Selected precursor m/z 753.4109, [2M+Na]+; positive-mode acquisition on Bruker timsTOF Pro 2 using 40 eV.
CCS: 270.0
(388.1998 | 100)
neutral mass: 365.2103
formula: C22H27N3O2
